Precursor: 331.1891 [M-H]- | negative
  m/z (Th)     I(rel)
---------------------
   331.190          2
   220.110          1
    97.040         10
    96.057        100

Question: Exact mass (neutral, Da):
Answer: 332.1961
Question: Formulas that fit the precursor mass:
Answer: C16H24N6O2 (+0.9 ppm), C21H29FS (-3.1 ppm), C11H22F2N10 (-10.0 ppm); 26 CHNOPSFCl formulas within 10 ppm
Question: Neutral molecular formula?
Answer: C16H24N6O2
Question: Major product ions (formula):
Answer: 97.040 C4H5N2O-, 96.057 C4H6N3-
Question: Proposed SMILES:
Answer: c1(NC(=O)CN2CCCCC2Cn2nc(C)nc2C)cc(C)no1
Question: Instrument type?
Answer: Bruker timsTOF Pro 2
Question: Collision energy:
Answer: 40 eV
Question: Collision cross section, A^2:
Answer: 183.3
